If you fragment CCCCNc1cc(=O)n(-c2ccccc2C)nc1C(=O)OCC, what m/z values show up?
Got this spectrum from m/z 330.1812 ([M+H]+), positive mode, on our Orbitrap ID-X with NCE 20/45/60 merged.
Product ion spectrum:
- 330.1808  100
- 68.0128  24
- 124.0755  11
- 118.0648  8
- 85.0394  6
- 258.1601  5
- 57.0697  5
- 108.0805  5
- 151.0864  4
- 91.0539  4
- 241.1335  3
- 70.0284  3
- 187.0865  3
- 302.1500  3
- 144.0805  3
- 72.0805  3
